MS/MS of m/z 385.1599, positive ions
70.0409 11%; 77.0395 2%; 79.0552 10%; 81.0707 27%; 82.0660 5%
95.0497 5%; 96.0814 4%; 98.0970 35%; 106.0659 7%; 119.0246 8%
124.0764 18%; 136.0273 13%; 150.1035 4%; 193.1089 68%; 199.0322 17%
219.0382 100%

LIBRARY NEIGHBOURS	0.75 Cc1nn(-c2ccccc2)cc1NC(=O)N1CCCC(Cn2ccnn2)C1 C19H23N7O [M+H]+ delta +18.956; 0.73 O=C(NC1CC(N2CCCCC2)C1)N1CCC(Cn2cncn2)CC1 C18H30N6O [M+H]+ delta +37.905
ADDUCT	[M+H]+
CANDIDATE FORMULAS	C8H21ClF4N10O (+0.5 ppm), C16H19F3N6O2 (+1.2 ppm), C17H27ClF2O5 (+2.9 ppm), C9H24F4N8S2 (+6.4 ppm), C14H27ClFN4O3P (+8.6 ppm); 111 CHNOPSFCl formulas within 10 ppm
FORMULA	C16H19F3N6O2
FRAGMENTS	219.0382 C8H6F3N2O2+, 199.0322 C8H5F2N2O2+, 193.1089 C9H13N4O+, 98.0970 C6H12N+, 95.0497 C6H7O+, 82.0660 C5H8N+, 81.0707 C6H9+, 70.0409 C2H4N3+
SMILES	O=C(Nc1ccc(OCC(F)(F)F)nc1)N1CCC(Cn2cncn2)CC1
INSTRUMENT	Bruker timsTOF Pro 2
COLLISION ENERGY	40 eV
CCS	185.6
